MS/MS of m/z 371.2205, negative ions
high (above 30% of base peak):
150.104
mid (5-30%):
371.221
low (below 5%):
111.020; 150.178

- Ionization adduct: [M-H]-
- Candidate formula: C19H28N6O2
- For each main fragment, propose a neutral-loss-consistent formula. 150.104 C8H12N3-
- Annotated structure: CC(NC(=O)N1CCCC(c2ncc[nH]2)C1)c1nc(C2CCCCC2)no1
- What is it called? N-[1-(3-cyclohexyl-1,2,4-oxadiazol-5-yl)ethyl]-3-(1H-imidazol-2-yl)piperidine-1-carboxamide
- Instrument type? Bruker timsTOF Pro 2
- Collision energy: 20 eV
- CCS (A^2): 199.8
